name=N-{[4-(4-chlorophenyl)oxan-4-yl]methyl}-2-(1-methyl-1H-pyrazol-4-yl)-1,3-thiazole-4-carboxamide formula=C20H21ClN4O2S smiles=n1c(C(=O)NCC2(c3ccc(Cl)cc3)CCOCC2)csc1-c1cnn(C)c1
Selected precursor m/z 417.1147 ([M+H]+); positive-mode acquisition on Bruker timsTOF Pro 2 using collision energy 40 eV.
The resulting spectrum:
strong (>30%): 192.023
medium (5-30%): 120.056 125.016 163.032 164.028 209.050
weak (<5%): 128.062 144.094 156.093 165.047 179.063 191.039
